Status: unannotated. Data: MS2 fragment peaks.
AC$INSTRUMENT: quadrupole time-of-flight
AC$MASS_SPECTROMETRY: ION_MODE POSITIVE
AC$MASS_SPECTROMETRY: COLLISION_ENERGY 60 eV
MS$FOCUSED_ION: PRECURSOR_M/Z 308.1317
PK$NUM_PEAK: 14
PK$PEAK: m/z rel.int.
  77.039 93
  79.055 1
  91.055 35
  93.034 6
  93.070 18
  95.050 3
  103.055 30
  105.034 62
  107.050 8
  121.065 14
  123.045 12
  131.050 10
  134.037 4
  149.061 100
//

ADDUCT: [M+H]+
FORMULA: C16H21NO3S
SMILES: O=C(CSCc1cccc2c1OCCO2)NC1CCCC1
